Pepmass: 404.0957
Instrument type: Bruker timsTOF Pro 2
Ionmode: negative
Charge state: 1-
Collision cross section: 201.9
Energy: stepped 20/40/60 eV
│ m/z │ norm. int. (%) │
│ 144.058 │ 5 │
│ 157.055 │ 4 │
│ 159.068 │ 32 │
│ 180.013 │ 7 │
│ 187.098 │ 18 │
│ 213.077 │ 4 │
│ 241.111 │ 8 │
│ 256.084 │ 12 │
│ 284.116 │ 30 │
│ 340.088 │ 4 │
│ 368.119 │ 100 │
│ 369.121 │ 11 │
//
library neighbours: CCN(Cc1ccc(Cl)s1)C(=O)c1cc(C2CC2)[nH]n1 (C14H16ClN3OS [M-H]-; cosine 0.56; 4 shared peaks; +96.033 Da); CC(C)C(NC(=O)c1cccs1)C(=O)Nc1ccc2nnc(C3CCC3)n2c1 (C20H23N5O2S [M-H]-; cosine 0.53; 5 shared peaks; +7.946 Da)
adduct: [M+Cl]-
neutral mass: 369.1259
formula: C18H19N5O2S
groups: amide, pyridine, thiophene
name: N-{3-cyclobutyl-[1,2,4]triazolo[4,3-a]pyridin-6-yl}-2-[(thiophen-2-yl)formamido]propanamide
smiles: CC(NC(=O)c1cccs1)C(=O)Nc1ccc2nnc(C3CCC3)n2c1
